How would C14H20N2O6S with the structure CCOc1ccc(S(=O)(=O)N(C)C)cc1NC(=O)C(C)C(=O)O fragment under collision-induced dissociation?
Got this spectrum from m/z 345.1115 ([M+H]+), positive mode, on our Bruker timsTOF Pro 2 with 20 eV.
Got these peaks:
(192.1025 m/z, 218) = C11H14NO2+
(200.0382 m/z, 269) = C8H10NO3S+
(236.0924 m/z, 1000) = C12H14NO4+
(245.0961 m/z, 529) = C10H17N2O3S+
(282.0432 m/z, 280) = C12H12NO5S+
(300.0539 m/z, 607) = C12H14NO6S+
(301.1223 m/z, 145) = C13H21N2O4S+
(345.1119 m/z, 180) = C14H21N2O6S+
CCS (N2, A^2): 179.2
